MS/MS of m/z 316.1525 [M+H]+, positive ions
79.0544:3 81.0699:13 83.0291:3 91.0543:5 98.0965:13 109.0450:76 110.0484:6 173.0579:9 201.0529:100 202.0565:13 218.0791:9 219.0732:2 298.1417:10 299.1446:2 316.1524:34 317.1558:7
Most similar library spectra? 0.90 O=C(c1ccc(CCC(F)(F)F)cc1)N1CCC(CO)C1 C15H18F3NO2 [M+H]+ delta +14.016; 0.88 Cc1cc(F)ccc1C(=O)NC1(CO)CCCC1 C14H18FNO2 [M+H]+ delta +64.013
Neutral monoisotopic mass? 315.1446
MolecularFormula: C16H20F3NO2
Major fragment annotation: 298.1417 C16H19F3NO+, 218.0791 C10H11F3NO+, 201.0529 C10H8F3O+, 173.0579 C9H8F3+, 98.0965 C6H12N+, 91.0543 C7H7+, 81.0699 C6H9+
Enter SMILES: O=C(NC1CCCC1CO)c1ccc(CCC(F)(F)F)cc1
MS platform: Bruker timsTOF Pro 2
Collision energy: stepped 20/40/60 eV
Collision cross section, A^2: 175.1
